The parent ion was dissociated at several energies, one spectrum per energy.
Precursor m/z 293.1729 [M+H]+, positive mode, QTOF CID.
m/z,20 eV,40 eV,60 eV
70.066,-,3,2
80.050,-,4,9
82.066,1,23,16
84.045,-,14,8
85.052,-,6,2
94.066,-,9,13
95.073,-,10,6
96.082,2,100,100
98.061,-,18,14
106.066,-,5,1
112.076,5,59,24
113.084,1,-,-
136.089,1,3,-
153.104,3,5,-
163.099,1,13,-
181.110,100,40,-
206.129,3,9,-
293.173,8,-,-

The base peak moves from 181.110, C8H13N4O+, at the lowest energy to 96.082, C6H10N+, at the highest.
formula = C13H20N6O2
smiles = CCCc1nc(CN2CCC(O)(Cn3ccnn3)C2)no1
name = 1-[(5-propyl-1,2,4-oxadiazol-3-yl)methyl]-3-[(1H-1,2,3-triazol-1-yl)methyl]pyrrolidin-3-ol
